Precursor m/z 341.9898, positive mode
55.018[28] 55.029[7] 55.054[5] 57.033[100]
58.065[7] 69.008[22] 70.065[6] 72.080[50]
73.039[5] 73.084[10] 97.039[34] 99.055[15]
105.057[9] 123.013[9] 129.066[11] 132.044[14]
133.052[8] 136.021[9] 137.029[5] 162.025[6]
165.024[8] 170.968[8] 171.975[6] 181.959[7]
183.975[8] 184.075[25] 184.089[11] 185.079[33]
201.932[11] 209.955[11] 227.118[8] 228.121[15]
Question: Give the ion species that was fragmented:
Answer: [M+H]+
Question: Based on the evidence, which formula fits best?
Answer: C12H12BrN3O2S
Question: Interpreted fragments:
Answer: 209.955 C8H5BrNO+; 132.044 C8H6NO+; 99.055 C4H7N2O+; 97.039 C4H5N2O+; 69.008 C2HN2O+
Question: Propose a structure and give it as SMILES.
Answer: CCc1nnc(SCC(=O)Nc2cccc(Br)c2)o1
Question: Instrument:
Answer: Orbitrap ID-X
Question: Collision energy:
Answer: NCE 60%
